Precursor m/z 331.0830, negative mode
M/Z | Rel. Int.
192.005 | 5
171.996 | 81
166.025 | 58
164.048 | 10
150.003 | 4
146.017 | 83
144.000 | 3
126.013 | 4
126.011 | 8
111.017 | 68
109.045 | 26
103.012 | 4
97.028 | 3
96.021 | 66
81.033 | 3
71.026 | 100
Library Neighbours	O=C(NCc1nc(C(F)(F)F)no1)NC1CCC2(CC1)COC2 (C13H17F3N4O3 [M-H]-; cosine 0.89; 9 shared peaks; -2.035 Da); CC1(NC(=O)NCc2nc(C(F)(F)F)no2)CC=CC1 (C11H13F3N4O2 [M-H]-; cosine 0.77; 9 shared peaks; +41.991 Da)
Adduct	[M-H]-
Formula	C13H12F4N4O2
Smiles	O=C(NCCc1ccc(F)cc1)NCc1nc(C(F)(F)F)no1
Instrument	Bruker timsTOF Pro 2
Collision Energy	40 eV
Ccs	165.5
